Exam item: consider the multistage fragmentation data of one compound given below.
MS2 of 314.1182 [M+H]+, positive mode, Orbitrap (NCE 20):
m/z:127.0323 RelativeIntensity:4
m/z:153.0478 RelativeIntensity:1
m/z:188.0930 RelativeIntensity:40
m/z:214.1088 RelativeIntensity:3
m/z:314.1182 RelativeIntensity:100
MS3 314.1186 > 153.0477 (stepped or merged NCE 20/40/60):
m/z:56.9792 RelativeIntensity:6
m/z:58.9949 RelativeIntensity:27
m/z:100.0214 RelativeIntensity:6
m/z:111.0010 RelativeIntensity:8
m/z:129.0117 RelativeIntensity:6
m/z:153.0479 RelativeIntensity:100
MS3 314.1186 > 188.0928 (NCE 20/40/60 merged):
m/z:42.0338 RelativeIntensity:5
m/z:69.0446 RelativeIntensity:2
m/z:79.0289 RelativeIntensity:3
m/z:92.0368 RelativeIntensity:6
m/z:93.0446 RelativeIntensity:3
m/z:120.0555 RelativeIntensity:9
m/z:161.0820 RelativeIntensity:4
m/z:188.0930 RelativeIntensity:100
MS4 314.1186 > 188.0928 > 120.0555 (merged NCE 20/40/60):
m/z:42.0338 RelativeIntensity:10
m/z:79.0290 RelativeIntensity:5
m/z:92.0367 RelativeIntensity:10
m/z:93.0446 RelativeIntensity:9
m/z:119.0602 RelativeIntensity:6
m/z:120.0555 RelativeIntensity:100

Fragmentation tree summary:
C14H16N7S+ -(C7H7N5)-> C7H9N2S+
C14H16N7S+ -(C5H6N2S)-> C9H10N5+ -(C3H4N2)-> C6H6N3+
Q: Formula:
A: C14H15N7S
Q: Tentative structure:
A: c1cnn(-c2ccc(N3CCN(c4nccs4)CC3)nn2)c1
